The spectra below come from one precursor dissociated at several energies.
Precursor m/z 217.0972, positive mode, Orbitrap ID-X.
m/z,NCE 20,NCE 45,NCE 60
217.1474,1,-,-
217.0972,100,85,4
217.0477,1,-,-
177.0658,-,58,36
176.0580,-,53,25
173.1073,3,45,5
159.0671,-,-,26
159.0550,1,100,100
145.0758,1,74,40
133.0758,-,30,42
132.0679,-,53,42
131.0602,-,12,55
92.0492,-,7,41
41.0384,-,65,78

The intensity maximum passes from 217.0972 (C12H13N2O2+) at low energy to 159.0550 (C9H7N2O+) at high energy.
adduct: [M+H]+
formula: C12H12N2O2
smiles: Cc1nc2cc(C(=O)O)ccc2n1C1CC1
